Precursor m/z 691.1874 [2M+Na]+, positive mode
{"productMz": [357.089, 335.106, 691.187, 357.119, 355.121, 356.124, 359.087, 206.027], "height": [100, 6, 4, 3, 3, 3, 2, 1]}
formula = C16H18N2O4S
instrument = Bruker timsTOF Pro 2
collision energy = stepped 20/40/60 eV
ccs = 247.3
